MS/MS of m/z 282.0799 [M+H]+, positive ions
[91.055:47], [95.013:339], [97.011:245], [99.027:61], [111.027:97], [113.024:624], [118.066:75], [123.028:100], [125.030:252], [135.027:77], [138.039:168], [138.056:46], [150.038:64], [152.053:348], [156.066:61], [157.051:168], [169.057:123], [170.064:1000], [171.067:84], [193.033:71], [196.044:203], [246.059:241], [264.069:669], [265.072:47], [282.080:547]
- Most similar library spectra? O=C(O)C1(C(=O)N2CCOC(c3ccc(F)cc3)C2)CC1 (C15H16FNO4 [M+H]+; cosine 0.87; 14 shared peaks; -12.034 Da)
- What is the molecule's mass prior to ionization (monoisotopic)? 281.0722
- Candidate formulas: C13H15NO4S (+1.6 ppm), C8H15F4NO3S (+6.2 ppm), C9H15NO9 (-7.3 ppm), C9H8F5N5 (+9.4 ppm); 31 CHNOPSFCl formulas within 10 ppm
- Neutral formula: C13H15NO4S
- Identify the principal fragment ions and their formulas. 264.069 C13H14NO3S+, 246.059 C13H12NO2S+, 170.064 C8H12NOS+, 152.053 C8H10NS+, 125.030 C6H7NS+, 113.024 C5H5O3+, 97.011 C5H5S+, 95.013 C5H3O2+
- Which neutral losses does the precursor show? H2O (water) to 264.069; H4O2 (two waters) to 246.059
- Structure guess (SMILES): O=C(O)C1(C(=O)N2CCOC(c3cccs3)C2)CC1
- MS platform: Bruker timsTOF Pro 2
- Collision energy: 20/40/60 eV combined
- CCS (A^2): 159.9
